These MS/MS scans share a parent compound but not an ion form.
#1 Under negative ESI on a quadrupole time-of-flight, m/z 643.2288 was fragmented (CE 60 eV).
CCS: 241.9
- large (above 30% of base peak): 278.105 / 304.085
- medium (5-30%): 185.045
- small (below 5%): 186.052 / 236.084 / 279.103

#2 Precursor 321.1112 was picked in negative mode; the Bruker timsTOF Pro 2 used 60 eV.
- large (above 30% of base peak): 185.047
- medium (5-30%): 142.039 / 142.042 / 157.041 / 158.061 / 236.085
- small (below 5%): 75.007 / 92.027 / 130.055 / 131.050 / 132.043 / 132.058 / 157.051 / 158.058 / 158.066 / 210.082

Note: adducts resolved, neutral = 322.1180 from 643.2288 as [2M-H]-; 322.1185 from 321.1112 as [M-H]-.
formula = C16H14N6O2
fragments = from the [2M-H]- precursor, 304.085 C16H10N5O2-, 278.105 C15H12N5O-, 185.045 C9H5N4O-
smiles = c1ccc(NC(N)=O)cc1C(=O)Nc1cccc(-c2nnc[nH]2)c1
